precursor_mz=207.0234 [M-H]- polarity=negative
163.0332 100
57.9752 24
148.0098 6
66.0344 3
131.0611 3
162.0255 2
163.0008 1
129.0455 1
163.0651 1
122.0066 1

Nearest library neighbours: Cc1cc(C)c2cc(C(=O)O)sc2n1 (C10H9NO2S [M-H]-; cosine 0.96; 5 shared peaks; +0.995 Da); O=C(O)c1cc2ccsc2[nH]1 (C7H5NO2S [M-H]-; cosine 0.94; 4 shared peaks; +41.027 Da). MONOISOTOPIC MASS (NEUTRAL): 208.0306. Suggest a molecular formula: C9H8N2O2S. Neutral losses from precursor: CO2 (carbon dioxide) to 163.0332. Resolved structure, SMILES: Cc1ncsc1-c1c[nH]cc1C(=O)O. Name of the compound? 4-(4-methyl-1,3-thiazol-5-yl)-1H-pyrrole-3-carboxylic acid. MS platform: Orbitrap ID-X. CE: NCE 30.
